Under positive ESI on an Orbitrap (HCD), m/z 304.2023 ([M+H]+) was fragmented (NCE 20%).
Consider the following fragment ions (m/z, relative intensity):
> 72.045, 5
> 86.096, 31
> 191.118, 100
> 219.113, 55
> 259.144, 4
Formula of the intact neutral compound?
C17H25N3O2
Structural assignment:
CN(C)C(=O)NC(Cc1ccccc1)C(=O)N1CCCCC1
